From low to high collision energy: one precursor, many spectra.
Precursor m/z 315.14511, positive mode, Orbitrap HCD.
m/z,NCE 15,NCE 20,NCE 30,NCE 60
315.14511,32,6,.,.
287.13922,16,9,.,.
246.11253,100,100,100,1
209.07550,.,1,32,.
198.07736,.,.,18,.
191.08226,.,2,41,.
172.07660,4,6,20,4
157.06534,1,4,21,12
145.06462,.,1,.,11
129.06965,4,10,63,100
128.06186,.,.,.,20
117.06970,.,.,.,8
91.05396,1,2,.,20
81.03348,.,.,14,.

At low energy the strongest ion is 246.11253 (C14H16NO3+), but at high energy 129.06965 (C10H9+) outgrows it.
Precursor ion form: [M+H]+. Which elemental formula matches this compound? C16H18N4O3. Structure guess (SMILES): O=C(O)C1CN(C(=O)CCn2ccnn2)CC1c1ccccc1.
